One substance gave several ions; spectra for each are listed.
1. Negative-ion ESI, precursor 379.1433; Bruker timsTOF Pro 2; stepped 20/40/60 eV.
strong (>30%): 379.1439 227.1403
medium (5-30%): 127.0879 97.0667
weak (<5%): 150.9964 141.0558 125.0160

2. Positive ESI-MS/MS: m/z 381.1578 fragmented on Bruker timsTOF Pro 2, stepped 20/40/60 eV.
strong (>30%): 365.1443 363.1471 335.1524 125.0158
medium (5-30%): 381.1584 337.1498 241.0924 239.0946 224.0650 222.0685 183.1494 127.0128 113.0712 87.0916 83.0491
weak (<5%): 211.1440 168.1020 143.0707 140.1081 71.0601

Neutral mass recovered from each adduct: 380.1506 from 379.1433 as [M-H]-; 380.1505 from 381.1578 as [M+H]+.
1. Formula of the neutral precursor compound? C19H25ClN2O4
2. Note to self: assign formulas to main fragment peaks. from the [M+H]+ precursor, 363.1471 C19H24ClN2O3+; 335.1524 C18H24ClN2O2+; 239.0946 C12H16ClN2O+; 125.0158 C7H6Cl+; 87.0916 C4H11N2+
3. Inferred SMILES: CC(C)(CC(=O)O)CC(=O)N1CCN(C(=O)Cc2ccccc2Cl)CC1
4. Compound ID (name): 5-{4-[2-(2-chlorophenyl)acetyl]piperazin-1-yl}-3,3-dimethyl-5-oxopentanoic acid
